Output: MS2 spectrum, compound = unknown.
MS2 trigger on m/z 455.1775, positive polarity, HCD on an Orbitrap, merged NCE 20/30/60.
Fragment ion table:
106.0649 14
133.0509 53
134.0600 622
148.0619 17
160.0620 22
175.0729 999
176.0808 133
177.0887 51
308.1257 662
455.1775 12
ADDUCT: [M+H]+
NEUTRAL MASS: 454.1713
PRECURSOR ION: C20H23N8O5+
FRAGMENTS: 308.1257 C15H14N7O+, 177.0887 C7H9N6+, 175.0729 C7H7N6+, 134.0600 C8H8NO+
FORMULA: C20H22N8O5
RDBE: 14
CLASS: Organic acids and derivatives > Carboxylic acids and derivatives > Amino acids, peptides, and analogues
GROUPS: carboxylic acid; amide; aniline nitrogen; benzene ring; pyrimidine
NAME: methotrexate
SMILES: CN(Cc1cnc2nc(N)nc(N)c2n1)c1ccc(C(=O)NC(CCC(=O)O)C(=O)O)cc1
